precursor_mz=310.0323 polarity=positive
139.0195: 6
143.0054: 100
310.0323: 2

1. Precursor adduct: [M+H]+
2. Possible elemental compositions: C12H9ClFN5S (-0.3 ppm), C9H4FN7O5 (-2.5 ppm), C9H15ClF3NOS2 (+4.7 ppm); 38 CHNOPSFCl formulas within 5 ppm
3. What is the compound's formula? C12H9ClFN5S
4. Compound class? Triazolopyrimidines
5. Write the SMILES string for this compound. Cn1nnc2c(SCc3c(F)cccc3Cl)ncnc21
6. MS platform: Orbitrap ID-X
7. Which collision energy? 30% (normalized)
